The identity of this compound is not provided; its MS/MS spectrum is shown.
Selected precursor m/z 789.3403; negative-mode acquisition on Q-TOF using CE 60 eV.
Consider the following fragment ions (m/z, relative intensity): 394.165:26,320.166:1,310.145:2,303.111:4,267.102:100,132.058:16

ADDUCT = [2M-H]-
FRAGMENTS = 394.165 C23H24NO5-, 132.058 C9H8O-
FORMULA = C23H25NO5
GROUPS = carboxylic acid; amide; benzene ring; morpholine
SMILES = O=C(O)CC1CN(C(=O)C2CC2c2ccc(OCc3ccccc3)cc2)CCO1
